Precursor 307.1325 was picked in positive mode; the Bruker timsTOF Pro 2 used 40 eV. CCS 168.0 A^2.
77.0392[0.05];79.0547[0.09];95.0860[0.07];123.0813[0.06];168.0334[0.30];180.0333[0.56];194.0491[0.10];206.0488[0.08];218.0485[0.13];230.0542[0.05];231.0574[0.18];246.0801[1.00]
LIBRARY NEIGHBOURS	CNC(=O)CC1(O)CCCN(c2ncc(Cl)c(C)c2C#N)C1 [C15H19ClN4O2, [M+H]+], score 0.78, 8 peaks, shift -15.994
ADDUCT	[M+H]+
NEUTRAL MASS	306.1247
FORMULA	C15H19ClN4O
PRECURSOR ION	C15H20ClN4O+
SMILES	Cc1c(Cl)cnc(N2CCCC(CC(N)=O)CC2)c1C#N
